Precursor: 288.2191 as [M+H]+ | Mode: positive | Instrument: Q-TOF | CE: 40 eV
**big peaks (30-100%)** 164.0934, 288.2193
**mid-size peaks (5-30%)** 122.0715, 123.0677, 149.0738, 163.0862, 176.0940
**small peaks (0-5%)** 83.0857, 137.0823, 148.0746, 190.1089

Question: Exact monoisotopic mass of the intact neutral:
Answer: 287.2110
Question: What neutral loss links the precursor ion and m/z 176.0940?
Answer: C8H16
Question: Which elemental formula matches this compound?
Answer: C16H25N5
Question: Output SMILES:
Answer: CCc1cc(N2CCCCC2C(C)CC)n2ncnc2n1
Question: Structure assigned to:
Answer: 2-(butan-2-yl)-1-{5-ethyl-[1,2,4]triazolo[1,5-a]pyrimidin-7-yl}piperidine
